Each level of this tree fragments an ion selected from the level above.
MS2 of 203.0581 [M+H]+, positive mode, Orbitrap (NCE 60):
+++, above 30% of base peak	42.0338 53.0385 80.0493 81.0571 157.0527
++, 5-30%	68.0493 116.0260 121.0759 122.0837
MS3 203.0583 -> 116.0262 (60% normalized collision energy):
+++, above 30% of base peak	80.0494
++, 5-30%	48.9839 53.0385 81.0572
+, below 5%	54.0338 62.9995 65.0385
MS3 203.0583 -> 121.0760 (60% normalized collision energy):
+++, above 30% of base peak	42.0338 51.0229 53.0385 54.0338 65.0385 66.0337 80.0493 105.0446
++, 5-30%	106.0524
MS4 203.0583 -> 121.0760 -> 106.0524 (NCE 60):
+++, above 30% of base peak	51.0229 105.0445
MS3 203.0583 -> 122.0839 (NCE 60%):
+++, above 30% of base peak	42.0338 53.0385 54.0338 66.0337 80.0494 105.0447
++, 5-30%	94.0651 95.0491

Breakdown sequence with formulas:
C8H12ClN2O2+ -(CH3ClO2)-> C7H9N2+ -(CH3)-> C6H6N2+
C8H12ClN2O2+ -(CH2ClO2)-> C7H10N2+
{"formula": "C8H11ClN2O2", "smiles": "Cc1nn(C(C)C(=O)O)c(C)c1Cl", "name": "2-(4-chloro-3,5-dimethyl-1H-pyrazol-1-yl)propanoic acid"}
